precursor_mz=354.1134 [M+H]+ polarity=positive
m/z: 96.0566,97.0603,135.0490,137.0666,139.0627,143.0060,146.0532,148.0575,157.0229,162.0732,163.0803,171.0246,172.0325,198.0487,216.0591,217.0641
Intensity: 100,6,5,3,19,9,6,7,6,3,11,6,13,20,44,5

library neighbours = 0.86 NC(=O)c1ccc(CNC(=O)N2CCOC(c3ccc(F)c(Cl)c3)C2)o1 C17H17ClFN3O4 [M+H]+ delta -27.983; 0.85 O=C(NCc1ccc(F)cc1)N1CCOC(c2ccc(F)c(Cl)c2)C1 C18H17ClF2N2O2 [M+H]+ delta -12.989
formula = C15H17ClFN5O2
fragments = 216.0591 C10H12ClFNO+, 198.0487 C10H10ClFN+, 172.0325 C8H8ClFN+, 163.0803 C10H10FN+, 157.0229 C8H7ClF+, 148.0575 C9H7FN+, 146.0532 C10H7F+, 143.0060 C7H5ClF+
smiles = Cn1cnc(CNC(=O)N2CCOC(c3ccc(F)c(Cl)c3)C2)n1
instrument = Bruker timsTOF Pro 2
collision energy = 40 eV
ccs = 173.7
